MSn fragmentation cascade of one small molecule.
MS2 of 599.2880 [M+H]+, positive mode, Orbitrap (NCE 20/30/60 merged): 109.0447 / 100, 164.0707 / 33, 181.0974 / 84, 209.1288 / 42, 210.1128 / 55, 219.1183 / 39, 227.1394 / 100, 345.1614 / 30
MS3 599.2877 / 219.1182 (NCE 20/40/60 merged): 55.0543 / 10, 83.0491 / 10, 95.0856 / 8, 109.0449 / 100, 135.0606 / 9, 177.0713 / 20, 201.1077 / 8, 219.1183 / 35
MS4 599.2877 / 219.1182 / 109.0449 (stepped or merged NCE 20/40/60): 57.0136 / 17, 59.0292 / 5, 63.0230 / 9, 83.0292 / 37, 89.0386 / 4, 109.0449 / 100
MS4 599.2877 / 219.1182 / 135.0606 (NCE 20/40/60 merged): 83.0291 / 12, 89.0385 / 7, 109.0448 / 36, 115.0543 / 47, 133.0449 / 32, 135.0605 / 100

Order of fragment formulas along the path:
C31H40FN4O7+, minus C17H24N4O6 gives C14H16FO+, minus C7H10O gives C7H6F+
C31H40FN4O7+, minus C17H24N4O6 gives C14H16FO+, minus C5H8O gives C9H8F+
formula	C31H39FN4O7
name	Rupintrivir
smiles	CCOC(=O)C=CC(CC1CCNC1=O)NC(=O)C(CC(=O)C(NC(=O)c1cc(C)on1)C(C)C)Cc1ccc(F)cc1
